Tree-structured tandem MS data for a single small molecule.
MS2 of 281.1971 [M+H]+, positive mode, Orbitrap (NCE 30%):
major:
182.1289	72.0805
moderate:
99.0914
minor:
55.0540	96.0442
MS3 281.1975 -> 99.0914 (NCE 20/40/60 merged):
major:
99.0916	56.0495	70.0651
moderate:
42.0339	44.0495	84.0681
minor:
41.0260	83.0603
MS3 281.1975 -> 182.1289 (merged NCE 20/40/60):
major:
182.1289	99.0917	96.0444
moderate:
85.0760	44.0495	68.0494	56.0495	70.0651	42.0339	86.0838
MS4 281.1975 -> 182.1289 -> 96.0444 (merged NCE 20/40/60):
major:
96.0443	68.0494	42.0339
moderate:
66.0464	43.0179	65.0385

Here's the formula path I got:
C14H25N4O2+ -(C9H14N2O2)-> C5H11N2+
C14H25N4O2+ -(C5H9NO)-> C9H16N3O+ -(C4H10N2)-> C5H6NO+
- Formula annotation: C14H24N4O2
- Connectivity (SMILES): c1c(C)noc1CN1CCN(C(=O)C(N)C(C)C)CC1
